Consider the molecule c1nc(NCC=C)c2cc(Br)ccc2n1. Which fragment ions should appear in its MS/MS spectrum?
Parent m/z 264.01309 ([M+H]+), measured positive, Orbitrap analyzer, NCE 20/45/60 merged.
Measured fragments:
TALL [over 30%]	264.01346 [C11H11BrN3+]
MEDIUM [5 to 30%]	41.03850 [C3H5+] 58.06496 [C3H8N+] 158.08390 223.98199 [C8H7BrN3+] 237.00259
SHORT [up to 5%]	131.07279 144.05546 [C8H6N3+] 168.06811 [C11H8N2+] 206.95600 [C8H4BrN2+] 208.97116 [C8H6BrN2+] 221.97900
